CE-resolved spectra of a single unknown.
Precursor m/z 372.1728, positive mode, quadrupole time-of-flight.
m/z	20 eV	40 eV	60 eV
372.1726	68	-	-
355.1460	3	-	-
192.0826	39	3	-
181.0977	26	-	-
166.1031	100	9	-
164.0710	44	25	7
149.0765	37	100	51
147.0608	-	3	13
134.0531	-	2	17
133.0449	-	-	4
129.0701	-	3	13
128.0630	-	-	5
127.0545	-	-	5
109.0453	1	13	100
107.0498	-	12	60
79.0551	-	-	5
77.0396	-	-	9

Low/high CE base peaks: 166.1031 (C10H13FN+) / 109.0453 (C7H6F+).
Q: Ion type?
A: [M+H]+
Q: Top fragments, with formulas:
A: 192.0826 C11H11FNO+, 181.0977 C9H13N2O2+, 166.1031 C10H13FN+, 164.0710 C9H10NO2+, 149.0765 C10H10F+, 147.0608 C10H8F+, 134.0531 C9H7F+, 129.0701 C10H9+
Q: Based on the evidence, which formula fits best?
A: C20H22FN3O3
Q: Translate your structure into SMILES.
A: NC(=O)COc1cccc(CNC(=O)N2CCCC2c2cccc(F)c2)c1
Q: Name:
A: N-{[3-(carbamoylmethoxy)phenyl]methyl}-2-(3-fluorophenyl)pyrrolidine-1-carboxamide
